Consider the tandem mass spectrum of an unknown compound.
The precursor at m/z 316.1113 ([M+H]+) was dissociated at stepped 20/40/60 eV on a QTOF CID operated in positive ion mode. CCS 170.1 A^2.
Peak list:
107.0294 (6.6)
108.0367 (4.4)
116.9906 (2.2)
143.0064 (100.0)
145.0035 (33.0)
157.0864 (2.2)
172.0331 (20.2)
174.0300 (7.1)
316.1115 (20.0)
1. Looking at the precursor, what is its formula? C15H20ClFNO3+
2. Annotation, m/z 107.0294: C7H4F+
3. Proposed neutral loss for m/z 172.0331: C7H12O3
4. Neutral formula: C15H19ClFNO3
5. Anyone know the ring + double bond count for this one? 6
6. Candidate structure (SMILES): O=C(O)C(CNCc1ccc(Cl)cc1F)C1CCOCC1
